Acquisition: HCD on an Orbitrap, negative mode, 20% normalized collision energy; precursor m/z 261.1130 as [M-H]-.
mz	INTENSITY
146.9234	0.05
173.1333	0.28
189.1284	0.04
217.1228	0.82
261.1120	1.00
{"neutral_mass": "262.1205", "candidate_formulas": "C15H18O4 (-0.9 ppm), C9H19N4O3P (+3.0 ppm), C16H19FS (+4.3 ppm), C8H15FN6O3 (+5.0 ppm); 8 CHNOPSFCl formulas within 5 ppm", "formula": "C15H18O4", "fragments": "217.1228 C14H17O2-, 189.1284 C13H17O-, 173.1333 C13H17-", "class": "Prenol lipids / Terpene lactones", "smiles": "C=C1C(=O)OCC2C(C(=O)O)=CC3CC(C)(C)CC132", "name": "pentalenolactone E"}
